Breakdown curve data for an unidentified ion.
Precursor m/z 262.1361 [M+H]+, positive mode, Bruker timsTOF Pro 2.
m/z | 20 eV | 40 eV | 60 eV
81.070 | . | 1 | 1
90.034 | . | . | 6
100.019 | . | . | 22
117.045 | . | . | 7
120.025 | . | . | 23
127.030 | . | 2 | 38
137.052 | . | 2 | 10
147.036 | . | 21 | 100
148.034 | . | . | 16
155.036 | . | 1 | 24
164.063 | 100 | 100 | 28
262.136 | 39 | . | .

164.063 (C8H7FN3+) dominates at low energy and 147.036 (C8H4FN2+) at high energy.
FRAGMENTS: 164.063 C8H7FN3+, 147.036 C8H4FN2+, 127.030 C8H3N2+
FORMULA: C14H16FN3O
SMILES: OCC1(Nc2ncnc3cccc(F)c23)CCCC1
